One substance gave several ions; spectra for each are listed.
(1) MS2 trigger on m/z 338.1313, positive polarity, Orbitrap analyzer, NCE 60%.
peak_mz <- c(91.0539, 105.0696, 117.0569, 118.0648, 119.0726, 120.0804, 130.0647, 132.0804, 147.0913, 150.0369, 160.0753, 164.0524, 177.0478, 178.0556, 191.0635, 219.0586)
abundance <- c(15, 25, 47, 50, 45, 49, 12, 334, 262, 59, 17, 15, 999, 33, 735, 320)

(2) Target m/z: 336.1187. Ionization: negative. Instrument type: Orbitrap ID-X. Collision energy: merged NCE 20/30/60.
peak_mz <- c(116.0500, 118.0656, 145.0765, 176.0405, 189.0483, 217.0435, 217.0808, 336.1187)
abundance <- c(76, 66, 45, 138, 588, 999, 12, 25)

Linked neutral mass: 337.1240 from 338.1313 as [M+H]+; 337.1260 from 336.1187 as [M-H]-
Assigned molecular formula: C19H19N3OS
Dominant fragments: from the [M+H]+ precursor, 219.0586 C11H11N2OS+, 191.0635 C10H11N2S+, 177.0478 C9H9N2S+, 147.0913 C9H11N2+, 132.0804 C9H10N+
Inferred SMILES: Cc1cc2nc(SCC(=O)N3CCc4ccccc43)[nH]c2cc1C
